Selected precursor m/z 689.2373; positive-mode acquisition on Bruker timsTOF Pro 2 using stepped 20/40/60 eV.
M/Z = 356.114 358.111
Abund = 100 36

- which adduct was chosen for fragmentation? [2M+Na]+
- Assigned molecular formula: C17H20ClN3O2
